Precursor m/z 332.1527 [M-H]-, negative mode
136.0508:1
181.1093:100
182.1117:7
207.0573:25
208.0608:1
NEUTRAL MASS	333.1601
CANDIDATE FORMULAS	C16H20FN5O2 (-0.4 ppm), C13H21F2N5O3 (-3.8 ppm), C14H25FN3O3P (-5.3 ppm), C8H25ClFN9S (-7.9 ppm), C12H26ClF2N3O3 (-9.3 ppm); 34 CHNOPSFCl formulas within 10 ppm
FORMULA	C16H20FN5O2
RDBE	9
GROUPS	amide, urea, benzene ring, pyrazole, aryl fluoride
SMILES	Cc1nn(C)c(C)c1NC(=O)CNC(=O)NCc1ccc(F)cc1
NAME	2-({[(4-fluorophenyl)methyl]carbamoyl}amino)-N-(1,3,5-trimethyl-1H-pyrazol-4-yl)acetamide
INSTRUMENT	Bruker timsTOF Pro 2
COLLISION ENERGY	20 eV
CCS	180.3
